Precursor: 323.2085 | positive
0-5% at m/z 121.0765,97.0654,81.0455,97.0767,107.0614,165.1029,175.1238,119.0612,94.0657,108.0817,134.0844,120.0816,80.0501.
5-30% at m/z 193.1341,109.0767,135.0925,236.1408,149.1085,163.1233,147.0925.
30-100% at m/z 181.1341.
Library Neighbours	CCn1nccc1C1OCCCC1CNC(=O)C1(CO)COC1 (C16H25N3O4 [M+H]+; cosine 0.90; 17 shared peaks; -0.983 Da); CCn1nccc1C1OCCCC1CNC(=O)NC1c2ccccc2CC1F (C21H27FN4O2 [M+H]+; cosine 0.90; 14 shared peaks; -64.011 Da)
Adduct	[M+H]+
Neutral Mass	322.2005
Formula	C16H26N4O3
Fragments	236.1408 C12H18N3O2+, 193.1341 C11H17N2O+, 181.1341 C10H17N2O+, 163.1233 C10H15N2+, 149.1085 C9H13N2+, 147.0925 C9H11N2+, 135.0925 C8H11N2+, 109.0767 C6H9N2+
Smiles	CCn1nccc1C1OCCCC1CNC(=O)NC1CCOC1
Instrument	Bruker timsTOF Pro 2
Collision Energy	40 eV
Ccs	169.7
